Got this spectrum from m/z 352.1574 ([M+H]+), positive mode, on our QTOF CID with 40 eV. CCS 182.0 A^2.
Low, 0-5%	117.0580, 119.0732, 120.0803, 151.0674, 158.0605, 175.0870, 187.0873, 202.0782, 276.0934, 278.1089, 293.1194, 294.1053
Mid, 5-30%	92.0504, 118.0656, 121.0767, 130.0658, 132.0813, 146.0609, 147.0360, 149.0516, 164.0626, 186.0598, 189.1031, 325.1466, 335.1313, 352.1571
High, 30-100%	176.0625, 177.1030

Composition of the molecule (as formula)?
C19H18FN5O
Write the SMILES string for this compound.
c1(F)ccc2ncnc(NCC3CC(=O)N(C)C3c3cccnc3)c2c1
